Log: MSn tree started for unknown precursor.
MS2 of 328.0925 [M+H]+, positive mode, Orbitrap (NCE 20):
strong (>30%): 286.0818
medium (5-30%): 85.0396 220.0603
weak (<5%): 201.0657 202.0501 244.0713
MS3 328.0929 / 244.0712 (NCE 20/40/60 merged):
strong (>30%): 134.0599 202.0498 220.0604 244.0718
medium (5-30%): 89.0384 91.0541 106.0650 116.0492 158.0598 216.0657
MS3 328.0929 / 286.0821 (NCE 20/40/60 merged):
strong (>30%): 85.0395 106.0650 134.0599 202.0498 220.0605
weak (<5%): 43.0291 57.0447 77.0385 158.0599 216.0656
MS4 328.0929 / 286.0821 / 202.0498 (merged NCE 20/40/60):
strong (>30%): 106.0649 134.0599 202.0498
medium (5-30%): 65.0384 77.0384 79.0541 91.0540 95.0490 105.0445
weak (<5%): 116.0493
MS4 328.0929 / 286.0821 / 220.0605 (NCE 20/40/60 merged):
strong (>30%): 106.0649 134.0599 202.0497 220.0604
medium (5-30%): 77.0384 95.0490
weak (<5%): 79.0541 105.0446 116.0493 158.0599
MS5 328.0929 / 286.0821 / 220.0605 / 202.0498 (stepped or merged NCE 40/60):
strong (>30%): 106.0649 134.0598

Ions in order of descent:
C16H14N3O5+, minus C4H4O2 gives C12H10N3O3+
C16H14N3O5+, minus C2H2O gives C14H12N3O4+, minus C3H4N2O gives C11H8NO3+
Q: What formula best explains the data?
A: C16H13N3O5
Q: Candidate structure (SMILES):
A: CC(=O)Oc1c(C(=O)c2nnc(C)o2)c(=O)n(C)c2ccccc12
